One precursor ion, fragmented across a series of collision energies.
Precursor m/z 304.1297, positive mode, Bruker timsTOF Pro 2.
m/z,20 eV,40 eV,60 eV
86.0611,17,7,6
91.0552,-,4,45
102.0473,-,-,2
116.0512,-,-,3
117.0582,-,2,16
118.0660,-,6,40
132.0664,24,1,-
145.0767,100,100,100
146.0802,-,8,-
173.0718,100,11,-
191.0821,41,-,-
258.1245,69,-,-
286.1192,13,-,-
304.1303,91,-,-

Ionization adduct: [M+H]+. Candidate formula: C15H17N3O4. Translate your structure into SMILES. Cn1nc(CC(=O)N2CCOCC2C(=O)O)c2ccccc21. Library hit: 4-[2-(1-methyl-1H-indazol-3-yl)acetyl]morpholine-3-carboxylic acid.
